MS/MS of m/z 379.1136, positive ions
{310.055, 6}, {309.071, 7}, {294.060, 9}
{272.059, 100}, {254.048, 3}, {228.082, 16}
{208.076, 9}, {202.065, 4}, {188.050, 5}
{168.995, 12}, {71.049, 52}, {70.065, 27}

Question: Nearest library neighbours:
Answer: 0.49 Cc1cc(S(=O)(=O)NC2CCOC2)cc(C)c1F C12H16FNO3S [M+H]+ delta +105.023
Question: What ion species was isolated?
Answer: [M+H]+
Question: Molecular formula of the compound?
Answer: C18H19FN2O4S
Question: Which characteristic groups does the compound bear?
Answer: amide, sulfonamide, benzene ring, aryl fluoride
Question: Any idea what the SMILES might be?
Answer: Cc1cc(NC(=O)c2cccc(S(=O)(=O)NC3CCOC3)c2)ccc1F
Question: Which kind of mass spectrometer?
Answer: Orbitrap ID-X
Question: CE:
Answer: NCE 30%
